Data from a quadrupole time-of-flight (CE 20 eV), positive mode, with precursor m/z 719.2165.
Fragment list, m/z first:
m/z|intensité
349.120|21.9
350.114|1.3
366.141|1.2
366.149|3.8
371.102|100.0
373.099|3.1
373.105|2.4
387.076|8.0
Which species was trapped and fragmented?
[2M+Na]+
Neutral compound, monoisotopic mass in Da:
348.1144
Formula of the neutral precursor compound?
C17H20N2O4S
Looking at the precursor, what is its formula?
C34H40N4NaO8S2+
Total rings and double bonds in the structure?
9
